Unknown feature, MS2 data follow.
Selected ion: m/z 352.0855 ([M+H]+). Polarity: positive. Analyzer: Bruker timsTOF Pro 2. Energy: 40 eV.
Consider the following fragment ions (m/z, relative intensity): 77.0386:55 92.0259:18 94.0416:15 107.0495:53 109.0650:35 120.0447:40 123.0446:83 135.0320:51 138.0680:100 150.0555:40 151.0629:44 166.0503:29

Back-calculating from [M+H]+, 352.0855 - 1.0073 yields a neutral mass of 351.0782 Da.
Of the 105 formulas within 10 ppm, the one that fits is C16H17NO6S (+1.6 ppm, RDBE 9).
Observed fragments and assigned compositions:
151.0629 C8H9NO2+, loss of C8H9O4S
150.0555 C8H8NO2+, loss of C8H10O4S
138.0680 C8H10O2+, loss of C8H8NO4S
135.0320 C7H5NO2+, loss of C9H13O4S
123.0446 C7H7O2+, loss of C9H11NO4S
107.0495 C7H7O+, loss of C9H11NO5S
77.0386 C6H5+, loss of C10H13NO6S; phenyl
Proposed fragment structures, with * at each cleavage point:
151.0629 *Nc1cccc(C(=O)OC)c1
150.0555 *Nc1cccc(C(=O)OC)c1
138.0680 *c1cc(OC)ccc1OC
135.0320 *Nc1cccc(C(=O)O*)c1
Spectrum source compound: COC(=O)c1cccc(NS(=O)(=O)c2cc(OC)ccc2OC)c1, C16H17NO6S.
